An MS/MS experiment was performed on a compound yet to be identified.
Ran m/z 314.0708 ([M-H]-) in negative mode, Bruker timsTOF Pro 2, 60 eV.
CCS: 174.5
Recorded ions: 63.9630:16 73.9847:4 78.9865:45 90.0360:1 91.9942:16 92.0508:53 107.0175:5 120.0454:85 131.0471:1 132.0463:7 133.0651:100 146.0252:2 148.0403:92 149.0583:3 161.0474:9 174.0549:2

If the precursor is [M-H]-, then M = 314.0708 + 1.0073 = 315.0781 Da.
Formula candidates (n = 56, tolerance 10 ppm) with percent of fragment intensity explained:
C13H17NO6S +1.3 ppm, 100%
C14H13N5O2S -2.9 ppm, 100%
C14H18FNO2S2 +5.6 ppm, 100%
C11H14FN5O3S -6.5 ppm, 100%
Coverage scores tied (C13H17NO6S, C14H13N5O2S); formula set to C13H17NO6S (+1.3 ppm, RDBE 6).
Assign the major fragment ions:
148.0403 C8H6NO2-, loss of C5H10O4S
133.0651 C9H9O-, loss of C4H7NO5S
120.0454 C7H6NO-, loss of C6H10O5S
92.0508 C6H6N-, loss of C7H10O6S
78.9865 CH3O2S-, loss of C12H13NO4
Each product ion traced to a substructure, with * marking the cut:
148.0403 *Oc1ccc(NC(*)=O)c(C)c1
120.0454 *Nc1ccc(O*)cc1C
78.9865 *S(C)(=O)=O
Everything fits Cc1cc(OCC(=O)O)ccc1NC(=O)C(C)S(C)(=O)=O, a C13H17NO6S molecule.
